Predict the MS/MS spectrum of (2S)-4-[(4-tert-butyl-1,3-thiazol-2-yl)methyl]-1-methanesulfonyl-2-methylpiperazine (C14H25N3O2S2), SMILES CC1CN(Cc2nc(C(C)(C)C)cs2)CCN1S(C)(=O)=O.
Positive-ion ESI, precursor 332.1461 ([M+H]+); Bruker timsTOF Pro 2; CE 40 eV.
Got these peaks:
[191.085, 100] C7H15N2O2S+, [154.069, 39] C8H12NS+, [111.092, 10] C6H11N2+, [113.042, 6], [112.099, 5] C6H12N2+, [113.107, 3] C6H13N2+, [97.077, 3] C5H9N2+, [99.027, 2]
Ion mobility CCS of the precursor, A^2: 172.2
